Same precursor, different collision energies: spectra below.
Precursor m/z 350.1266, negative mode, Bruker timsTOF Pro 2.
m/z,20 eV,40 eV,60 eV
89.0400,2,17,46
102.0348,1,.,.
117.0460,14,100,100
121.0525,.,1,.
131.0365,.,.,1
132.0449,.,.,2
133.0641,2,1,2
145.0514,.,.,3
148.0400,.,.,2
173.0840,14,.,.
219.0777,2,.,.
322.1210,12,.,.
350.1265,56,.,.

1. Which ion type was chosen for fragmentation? [M-H]-
2. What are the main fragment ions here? 173.0840 C9H9N4-, 89.0400 C7H5-
3. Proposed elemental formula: C18H17N5O3
4. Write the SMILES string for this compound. Cc1cc2c(cc1NC(=O)C(C)n1nnc(-c3ccccc3)n1)OCO2
